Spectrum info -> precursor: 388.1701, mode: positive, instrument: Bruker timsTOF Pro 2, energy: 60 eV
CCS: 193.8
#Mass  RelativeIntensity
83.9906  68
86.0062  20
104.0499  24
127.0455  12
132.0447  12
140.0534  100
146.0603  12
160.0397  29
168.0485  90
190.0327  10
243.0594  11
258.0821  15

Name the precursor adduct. [M+H]+. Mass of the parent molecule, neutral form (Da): 387.1617. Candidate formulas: C20H25N3O3S (+3.0 ppm), C14H28Cl2FN5O2 (+6.2 ppm), C14H30ClN3O5S (+8.7 ppm), C14H22FN7O5 (-9.9 ppm); 93 CHNOPSFCl formulas within 10 ppm. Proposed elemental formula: C20H25N3O3S. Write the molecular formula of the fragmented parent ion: C20H26N3O3S+. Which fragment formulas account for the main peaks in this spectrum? 168.0485 C8H10NOS+; 160.0397 C9H6NO2+; 140.0534 C7H10NS+; 104.0499 C7H6N+; 83.9906 C3H2NS+. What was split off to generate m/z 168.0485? C12H16N2O2. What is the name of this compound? 2-tert-butyl-N-[2-methyl-3-(morpholine-4-carbonyl)phenyl]-1,3-thiazole-5-carboxamide. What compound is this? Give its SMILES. Cc1c(NC(=O)c2cnc(C(C)(C)C)s2)cccc1C(=O)N1CCOCC1.
